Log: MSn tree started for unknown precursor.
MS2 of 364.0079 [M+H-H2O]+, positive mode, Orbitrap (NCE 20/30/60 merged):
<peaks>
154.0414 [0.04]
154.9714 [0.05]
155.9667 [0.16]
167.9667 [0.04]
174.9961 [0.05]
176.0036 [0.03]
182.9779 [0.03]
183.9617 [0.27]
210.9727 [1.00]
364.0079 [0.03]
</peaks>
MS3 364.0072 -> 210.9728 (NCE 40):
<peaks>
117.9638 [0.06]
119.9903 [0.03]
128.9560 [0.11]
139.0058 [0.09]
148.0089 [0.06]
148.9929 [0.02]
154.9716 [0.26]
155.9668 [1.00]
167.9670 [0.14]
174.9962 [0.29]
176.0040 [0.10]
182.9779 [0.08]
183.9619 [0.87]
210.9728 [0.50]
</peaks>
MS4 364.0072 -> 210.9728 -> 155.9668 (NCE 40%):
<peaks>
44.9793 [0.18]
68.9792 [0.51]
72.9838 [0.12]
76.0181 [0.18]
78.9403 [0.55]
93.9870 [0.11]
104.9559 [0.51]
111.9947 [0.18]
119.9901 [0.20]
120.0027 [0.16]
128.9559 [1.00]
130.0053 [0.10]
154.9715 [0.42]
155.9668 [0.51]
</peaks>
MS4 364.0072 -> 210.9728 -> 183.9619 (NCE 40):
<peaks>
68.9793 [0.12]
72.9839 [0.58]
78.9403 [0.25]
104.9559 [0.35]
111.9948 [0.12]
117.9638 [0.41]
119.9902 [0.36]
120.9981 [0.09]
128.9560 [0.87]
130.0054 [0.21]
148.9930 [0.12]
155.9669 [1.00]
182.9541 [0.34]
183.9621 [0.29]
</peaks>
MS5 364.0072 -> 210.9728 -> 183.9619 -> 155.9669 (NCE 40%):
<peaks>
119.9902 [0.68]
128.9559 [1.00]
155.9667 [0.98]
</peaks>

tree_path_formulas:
C16H12Cl2N3OS+ -(C8H8ClN)-> C8H4ClN2OS+ -(C2HNO)-> C6H3ClNS+
C16H12Cl2N3OS+ -(C8H8ClN)-> C8H4ClN2OS+ -(CHN)-> C7H3ClNOS+ -(CO)-> C6H3ClNS+
Give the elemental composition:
C16H13Cl2N3O2S
SMILES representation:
O=C(NCC(O)c1cccc(Cl)c1)c1cn[nH]c1-c1ccc(Cl)s1
